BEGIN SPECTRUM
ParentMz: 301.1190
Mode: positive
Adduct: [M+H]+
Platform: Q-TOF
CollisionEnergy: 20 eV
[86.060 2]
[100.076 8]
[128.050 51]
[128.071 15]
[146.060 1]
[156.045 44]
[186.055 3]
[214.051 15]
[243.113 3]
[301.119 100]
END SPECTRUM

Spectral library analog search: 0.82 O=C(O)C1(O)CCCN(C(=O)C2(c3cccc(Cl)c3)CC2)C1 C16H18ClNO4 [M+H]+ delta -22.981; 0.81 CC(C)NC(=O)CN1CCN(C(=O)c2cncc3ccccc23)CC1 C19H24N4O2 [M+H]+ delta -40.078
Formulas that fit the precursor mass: C16H16N2O4 (+2.4 ppm), C15H21ClO4 (-3.7 ppm), C11H14F2N6O2 (-9.7 ppm); 42 CHNOPSFCl formulas within 10 ppm
Neutral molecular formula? C16H16N2O4
Characteristic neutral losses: C4H9NO (morpholine) to 214.051
What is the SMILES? O=C(OCC(=O)N1CCOCC1)c1ccc2ccccc2n1
